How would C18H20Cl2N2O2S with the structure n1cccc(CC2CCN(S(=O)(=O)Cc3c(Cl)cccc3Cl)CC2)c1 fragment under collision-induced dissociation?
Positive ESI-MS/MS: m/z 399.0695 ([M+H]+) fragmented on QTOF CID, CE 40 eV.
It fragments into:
82.0656: 21
94.0656: 9
118.0656: 7
132.0813: 7
147.1049: 8
158.9765: 100
175.1236: 9
223.0904: 28
Collision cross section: 185.3
